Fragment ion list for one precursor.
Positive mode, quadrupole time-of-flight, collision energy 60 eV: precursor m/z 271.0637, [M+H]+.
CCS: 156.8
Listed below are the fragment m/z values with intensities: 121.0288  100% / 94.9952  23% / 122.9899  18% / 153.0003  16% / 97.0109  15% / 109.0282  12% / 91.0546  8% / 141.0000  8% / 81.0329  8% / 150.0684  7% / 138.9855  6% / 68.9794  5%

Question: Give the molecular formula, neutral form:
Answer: C12H14O5S
Question: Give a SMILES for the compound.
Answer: O=C(O)CCS(=O)c1ccc2c(c1)OCCCO2
